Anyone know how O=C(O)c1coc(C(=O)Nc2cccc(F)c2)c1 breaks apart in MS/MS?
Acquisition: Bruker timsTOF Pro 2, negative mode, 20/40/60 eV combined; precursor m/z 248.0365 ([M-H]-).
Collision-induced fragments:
90.0340,2 <C6H4N-> | 110.0408,19 <C6H5FN-> | 114.0356,7 | 134.0412,100 | 176.0513,29 <C10H7FNO-> | 204.0466,17 <C11H7FNO2->
